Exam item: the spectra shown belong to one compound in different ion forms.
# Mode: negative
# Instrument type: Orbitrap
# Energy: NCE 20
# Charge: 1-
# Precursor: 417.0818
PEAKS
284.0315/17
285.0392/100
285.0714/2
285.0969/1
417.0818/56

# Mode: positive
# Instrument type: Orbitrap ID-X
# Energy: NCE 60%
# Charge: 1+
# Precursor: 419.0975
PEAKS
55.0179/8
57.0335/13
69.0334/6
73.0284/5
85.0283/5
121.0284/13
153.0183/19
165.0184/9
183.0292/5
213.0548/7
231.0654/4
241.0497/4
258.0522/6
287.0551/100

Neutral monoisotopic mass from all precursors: 418.0891 from 417.0818 as [M-H]-, 418.0902 from 419.0975 as [M+H]+.
Q: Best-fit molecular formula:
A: C20H18O10
Q: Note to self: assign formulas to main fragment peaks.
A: from the [M+H]+ precursor, 287.0551 C15H11O6+, 165.0184 C8H5O4+, 153.0183 C7H5O4+, 57.0335 C3H5O+, 55.0179 C3H3O+
Q: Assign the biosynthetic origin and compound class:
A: Shikimates and Phenylpropanoids / Flavonoids / Flavonols
Q: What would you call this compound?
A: Juglanin
Q: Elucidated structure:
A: O=c1c(OC2OC(CO)C(O)C2O)c(-c2ccc(O)cc2)oc2cc(O)cc(O)c12
Q: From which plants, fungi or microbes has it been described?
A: Rosa gallica, Polygonum aviculare, among others
